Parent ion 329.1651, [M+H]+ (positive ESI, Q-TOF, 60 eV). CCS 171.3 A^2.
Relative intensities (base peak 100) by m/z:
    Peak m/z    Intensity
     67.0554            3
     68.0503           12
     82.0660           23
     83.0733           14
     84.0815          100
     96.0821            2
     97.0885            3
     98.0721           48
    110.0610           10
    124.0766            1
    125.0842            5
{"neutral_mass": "328.1569", "diagnostic_ions": "84.0815 = tetrahydropyridinium (piperidine type)", "formula": "C14H24N4O3S", "rdbe": "5", "name": "1-[3-(3,5-dimethyl-1H-1,2,4-triazol-1-yl)piperidin-1-yl]-2-(propane-1-sulfonyl)ethan-1-one", "smiles": "CCCS(=O)(=O)CC(=O)N1CCCC(n2nc(C)nc2C)C1"}
